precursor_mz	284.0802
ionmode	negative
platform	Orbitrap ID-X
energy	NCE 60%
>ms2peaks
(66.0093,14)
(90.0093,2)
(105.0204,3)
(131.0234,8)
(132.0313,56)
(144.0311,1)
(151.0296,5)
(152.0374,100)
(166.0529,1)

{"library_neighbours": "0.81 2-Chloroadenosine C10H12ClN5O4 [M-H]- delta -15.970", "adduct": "[M-H]-", "neutral_mass": "285.0873", "formula": "C10H12FN5O4", "rdbe": "7", "class": "Purine nucleosides", "name": "Fludarabine", "smiles": "Nc1nc(F)nc2c1ncn2C1OC(CO)C(O)C1O"}
